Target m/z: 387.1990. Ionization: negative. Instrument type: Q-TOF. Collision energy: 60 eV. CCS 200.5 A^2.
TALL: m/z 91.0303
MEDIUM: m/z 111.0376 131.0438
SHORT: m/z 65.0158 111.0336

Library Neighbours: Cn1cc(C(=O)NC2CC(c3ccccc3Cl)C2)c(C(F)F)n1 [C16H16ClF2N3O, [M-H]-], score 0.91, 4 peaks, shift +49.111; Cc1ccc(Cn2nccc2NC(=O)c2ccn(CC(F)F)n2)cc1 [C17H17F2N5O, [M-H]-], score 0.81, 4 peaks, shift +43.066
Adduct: [M-H]-
Formula: C21H26F2N4O
Rdbe: 10
Groups: amide, tertiary amine, benzene ring, pyrrolidine, pyrazole
Smiles: Cn1cc(C(=O)NCC2CN(Cc3ccccc3)CC23CCC3)c(C(F)F)n1
